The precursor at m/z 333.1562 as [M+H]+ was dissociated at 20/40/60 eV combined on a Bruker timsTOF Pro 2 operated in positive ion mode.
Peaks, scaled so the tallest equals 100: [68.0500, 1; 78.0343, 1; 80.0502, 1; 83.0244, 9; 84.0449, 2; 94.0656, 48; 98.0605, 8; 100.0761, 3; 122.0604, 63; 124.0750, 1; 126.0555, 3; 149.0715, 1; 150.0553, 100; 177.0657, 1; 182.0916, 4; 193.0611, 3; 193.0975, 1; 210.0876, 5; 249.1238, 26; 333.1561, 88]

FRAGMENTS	249.1238 C13H17N2O3+, 150.0553 C8H8NO2+, 122.0604 C7H8NO+, 94.0656 C6H8N+, 83.0244 C3H3N2O+
DIAGNOSTIC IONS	100.0761 = methylene-morpholinium
FORMULA	C16H20N4O4
RDBE	9
SMILES	Cc1noc(C2C(C)OCCN2C(=O)c2oc(C3CC3)nc2C)n1
NAME	(2R,3S)-4-(2-cyclopropyl-4-methyl-1,3-oxazole-5-carbonyl)-2-methyl-3-(3-methyl-1,2,4-oxadiazol-5-yl)morpholine
